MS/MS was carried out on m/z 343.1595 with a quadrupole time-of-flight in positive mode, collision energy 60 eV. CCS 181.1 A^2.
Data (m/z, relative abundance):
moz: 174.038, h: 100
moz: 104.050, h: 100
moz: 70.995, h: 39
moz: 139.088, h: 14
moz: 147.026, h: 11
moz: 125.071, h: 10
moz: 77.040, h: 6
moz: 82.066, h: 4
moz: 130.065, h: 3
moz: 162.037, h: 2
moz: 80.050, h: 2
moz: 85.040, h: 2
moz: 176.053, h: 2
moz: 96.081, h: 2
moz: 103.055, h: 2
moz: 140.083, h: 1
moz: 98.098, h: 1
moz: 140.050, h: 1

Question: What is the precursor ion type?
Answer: [M+H]+
Question: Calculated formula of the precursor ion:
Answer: C18H23N4OS+
Question: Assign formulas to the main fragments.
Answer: 174.038 C10H8NS+; 139.088 C7H11N2O+; 125.071 C6H9N2O+; 104.050 C7H6N+; 82.066 C5H8N+; 77.040 C6H5+
Question: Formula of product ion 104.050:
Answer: C7H6N+
Question: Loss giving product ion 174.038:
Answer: C8H15N3O
Question: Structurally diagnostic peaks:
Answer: 77.040 = phenyl
Question: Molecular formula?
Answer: C18H22N4OS
Question: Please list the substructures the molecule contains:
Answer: tertiary amine, urea, benzene ring, piperidine, thiazole
Question: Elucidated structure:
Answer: O=C1NCCN1C1CCN(Cc2csc(-c3ccccc3)n2)CC1
Question: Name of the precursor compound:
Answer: 1-{1-[(2-phenyl-1,3-thiazol-4-yl)methyl]piperidin-4-yl}imidazolidin-2-one
